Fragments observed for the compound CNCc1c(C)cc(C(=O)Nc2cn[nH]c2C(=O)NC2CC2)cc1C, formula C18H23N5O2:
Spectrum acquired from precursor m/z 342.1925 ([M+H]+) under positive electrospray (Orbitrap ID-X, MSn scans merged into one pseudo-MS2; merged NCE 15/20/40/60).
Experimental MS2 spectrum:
[91.0541,22] (C7H7+),[115.0541,32] (C9H7+),[118.0776,19] (C9H10+),[135.0803,24] (C9H11O+),[136.0141,20] (C5H2N3O2+),[145.0647,100] (C10H9O+),[254.0923,25] (C14H12N3O2+),[311.1503,21] (C17H19N4O2+)
